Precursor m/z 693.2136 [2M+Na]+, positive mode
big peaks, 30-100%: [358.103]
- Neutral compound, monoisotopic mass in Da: 335.1133
- Best-fit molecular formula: C18H16F3NO2
- Instrument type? Bruker timsTOF Pro 2
- Collision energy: stepped 20/40/60 eV
- Collision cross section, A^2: 243.1
